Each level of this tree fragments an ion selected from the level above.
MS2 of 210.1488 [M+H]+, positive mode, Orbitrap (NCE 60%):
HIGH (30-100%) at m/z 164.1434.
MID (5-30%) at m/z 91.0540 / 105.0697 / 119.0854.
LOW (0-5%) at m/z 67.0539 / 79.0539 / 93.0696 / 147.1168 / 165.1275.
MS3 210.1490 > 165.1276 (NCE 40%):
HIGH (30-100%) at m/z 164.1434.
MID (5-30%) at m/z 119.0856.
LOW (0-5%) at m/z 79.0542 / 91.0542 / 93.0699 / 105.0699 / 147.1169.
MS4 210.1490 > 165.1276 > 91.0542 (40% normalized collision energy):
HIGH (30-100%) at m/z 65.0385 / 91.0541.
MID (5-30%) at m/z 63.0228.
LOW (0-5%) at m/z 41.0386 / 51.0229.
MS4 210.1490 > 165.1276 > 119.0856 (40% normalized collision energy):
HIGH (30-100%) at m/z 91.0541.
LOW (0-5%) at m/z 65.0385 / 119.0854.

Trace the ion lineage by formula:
C12H20NO2+ -(CH3NO)-> C11H17O+ -(C2H6O)-> C9H11+
1. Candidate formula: C12H19NO2
2. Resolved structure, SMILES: NC(C(=O)O)C12CC3CC(CC(C3)C1)C2
